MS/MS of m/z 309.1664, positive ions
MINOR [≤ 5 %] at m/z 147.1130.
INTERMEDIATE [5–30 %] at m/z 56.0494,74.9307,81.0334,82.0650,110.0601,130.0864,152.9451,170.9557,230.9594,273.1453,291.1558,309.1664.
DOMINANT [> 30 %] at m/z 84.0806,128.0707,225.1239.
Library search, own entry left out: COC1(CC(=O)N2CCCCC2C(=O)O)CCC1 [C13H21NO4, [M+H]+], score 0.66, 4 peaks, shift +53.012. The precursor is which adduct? [M+H]+. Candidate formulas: C8H21ClN10O (+0.9 ppm), C12H24N2O7 (+2.5 ppm), C13H23ClF2N4 (+3.9 ppm); 12 CHNOPSFCl formulas within 5 ppm. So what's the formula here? C12H24N2O7. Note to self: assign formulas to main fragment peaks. 225.1239 C11H17N2O3+; 128.0707 C6H10NO2+; 84.0806 C5H10N+. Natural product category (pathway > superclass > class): Carbohydrates > Aminosugars and aminoglycosides. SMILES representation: NC(CCCCNCC(=O)C(O)C(O)C(O)CO)C(=O)O. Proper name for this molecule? fructosyl-lysine. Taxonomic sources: Escherichia coli. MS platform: Orbitrap ID-X. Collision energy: NCE 20/30/60 merged.
